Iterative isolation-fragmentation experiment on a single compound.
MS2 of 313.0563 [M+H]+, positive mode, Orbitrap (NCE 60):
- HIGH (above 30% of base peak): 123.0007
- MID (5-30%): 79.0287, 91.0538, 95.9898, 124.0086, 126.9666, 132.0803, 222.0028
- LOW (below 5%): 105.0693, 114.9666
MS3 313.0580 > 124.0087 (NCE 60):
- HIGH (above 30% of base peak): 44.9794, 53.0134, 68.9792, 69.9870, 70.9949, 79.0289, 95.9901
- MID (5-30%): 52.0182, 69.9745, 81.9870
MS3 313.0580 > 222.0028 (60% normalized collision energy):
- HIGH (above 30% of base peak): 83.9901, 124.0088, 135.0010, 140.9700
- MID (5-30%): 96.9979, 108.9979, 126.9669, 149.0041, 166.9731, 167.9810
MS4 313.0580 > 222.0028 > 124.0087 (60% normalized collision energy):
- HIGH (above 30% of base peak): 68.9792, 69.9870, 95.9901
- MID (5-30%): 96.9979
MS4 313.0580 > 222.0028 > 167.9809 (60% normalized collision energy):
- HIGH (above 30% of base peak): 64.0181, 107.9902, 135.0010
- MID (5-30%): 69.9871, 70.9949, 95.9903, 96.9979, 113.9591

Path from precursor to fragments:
C15H13N4S2+ -(C7H7)-> C8H6N4S2+ -(C2H2N2)-> C6H4N2S2+
Composition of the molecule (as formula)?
C15H12N4S2
Please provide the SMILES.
c1ccc(CCc2nnc3sc(-c4cccs4)nn23)cc1
